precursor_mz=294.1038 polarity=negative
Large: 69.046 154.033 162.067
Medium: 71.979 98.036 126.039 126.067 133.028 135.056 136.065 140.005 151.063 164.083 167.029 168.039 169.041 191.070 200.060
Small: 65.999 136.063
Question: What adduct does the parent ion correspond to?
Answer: [M-H]-
Question: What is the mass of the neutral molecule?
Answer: 295.1103
Question: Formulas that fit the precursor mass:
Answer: C12H14F5N3 (+1.0 ppm), C12H17N5O2S (+2.6 ppm), C10H22N3O3PS (-3.0 ppm), C11H19ClF5N (-5.2 ppm), C14H18ClN3O2 (+7.9 ppm); 29 CHNOPSFCl formulas within 10 ppm
Question: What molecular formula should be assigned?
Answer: C12H17N5O2S
Question: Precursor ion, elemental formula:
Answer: C12H16N5O2S-
Question: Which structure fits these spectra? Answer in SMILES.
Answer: CCCc1cc(=O)n2nc(NCC(=O)NCC)sc2n1
Question: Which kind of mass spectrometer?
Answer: Bruker timsTOF Pro 2
Question: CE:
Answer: 40 eV
Question: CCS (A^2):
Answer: 175.0
